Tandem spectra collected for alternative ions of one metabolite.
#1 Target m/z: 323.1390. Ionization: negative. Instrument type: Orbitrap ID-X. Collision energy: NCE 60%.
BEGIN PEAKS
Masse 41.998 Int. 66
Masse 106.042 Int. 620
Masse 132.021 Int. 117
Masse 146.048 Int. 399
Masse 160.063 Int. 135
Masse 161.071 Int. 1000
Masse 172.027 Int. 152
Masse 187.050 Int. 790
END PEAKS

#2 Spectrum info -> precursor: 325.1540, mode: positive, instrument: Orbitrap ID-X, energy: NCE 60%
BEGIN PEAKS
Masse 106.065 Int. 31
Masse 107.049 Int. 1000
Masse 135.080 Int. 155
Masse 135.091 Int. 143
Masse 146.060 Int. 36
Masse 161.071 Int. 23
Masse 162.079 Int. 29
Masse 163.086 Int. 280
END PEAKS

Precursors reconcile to 324.1463 from 323.1390 as [M-H]-; 324.1467 from 325.1540 as [M+H]+.
- Top-ranked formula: C19H20N2O3
- Write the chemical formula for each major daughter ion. from the [M+H]+ precursor, 163.086 C9H11N2O+, 146.060 C9H8NO+, 135.091 C8H11N2+, 135.080 C9H11O+, 107.049 C7H7O+
- Assigned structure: CCOc1ccc(CC(=O)Nc2ccc3c(c2)CC(=O)N3C)cc1
